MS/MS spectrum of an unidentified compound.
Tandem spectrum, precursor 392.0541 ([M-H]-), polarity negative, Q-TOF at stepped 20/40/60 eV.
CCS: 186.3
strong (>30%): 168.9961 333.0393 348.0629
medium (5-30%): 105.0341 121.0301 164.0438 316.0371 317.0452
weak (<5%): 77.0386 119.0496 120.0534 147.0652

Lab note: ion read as [M-H]-, so M = 392.0541 + 1.0073 = 393.0614 Da.
formula_candidates=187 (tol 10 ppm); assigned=C14H14F3N3O5S; error=+1.9 ppm; rdbe=8
Identify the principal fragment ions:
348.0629 C13H13F3N3O3S-, loss of carbon dioxide (CO2)
316.0371 C12H9F3N3O2S-, loss of C2H4O3
168.9961 C7H5O3S-, loss of C7H8F3N3O2
164.0438 C5H5F3N3-, loss of C9H8O5S
105.0341 C7H5O-, loss of C7H8F3N3O4S
77.0386 C6H5-, loss of C8H8F3N3O5S
Substructure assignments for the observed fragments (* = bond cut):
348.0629 *Cc1ccc(OC)c(S(=O)(=O)Nc2cn(C)nc2C(F)(F)F)c1
316.0371 *Cc1ccc(*)c(S(=O)(=O)Nc2cn(C)nc2C(F)(F)F)c1
168.9961 *c1ccc(OC)c(S(*)(=O)=O)c1
164.0438 *Nc1cn(C)nc1C(F)(F)F
What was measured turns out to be COc1ccc(CC(=O)O)cc1S(=O)(=O)Nc1cn(C)nc1C(F)(F)F, i.e. C14H14F3N3O5S.
